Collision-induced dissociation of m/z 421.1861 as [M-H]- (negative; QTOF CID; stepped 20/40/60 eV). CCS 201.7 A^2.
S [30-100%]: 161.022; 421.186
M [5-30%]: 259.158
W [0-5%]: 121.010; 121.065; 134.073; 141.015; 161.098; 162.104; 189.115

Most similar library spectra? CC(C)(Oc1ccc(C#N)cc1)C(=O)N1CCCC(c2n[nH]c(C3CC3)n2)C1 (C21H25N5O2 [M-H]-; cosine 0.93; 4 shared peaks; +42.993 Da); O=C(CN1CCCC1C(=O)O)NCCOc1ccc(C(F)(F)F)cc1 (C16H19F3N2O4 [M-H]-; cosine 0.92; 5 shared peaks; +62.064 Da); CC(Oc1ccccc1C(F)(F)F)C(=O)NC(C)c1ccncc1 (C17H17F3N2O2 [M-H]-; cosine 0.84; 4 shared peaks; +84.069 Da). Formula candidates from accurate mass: C21H25F3N4O2 (+1.0 ppm), C22H30O8 (-1.6 ppm), C24H24F2N4O (+3.7 ppm), C21H31ClN4OS (+6.3 ppm), C19H27FN6O2S (+7.9 ppm); 136 CHNOPSFCl formulas within 10 ppm. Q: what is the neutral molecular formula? C21H25F3N4O2. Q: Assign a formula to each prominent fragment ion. 189.115 C10H13N4-, 161.022 C7H4F3O-. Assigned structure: CC(C)(Oc1ccc(C(F)(F)F)cc1)C(=O)N1CCCC(c2n[nH]c(C3CC3)n2)C1.
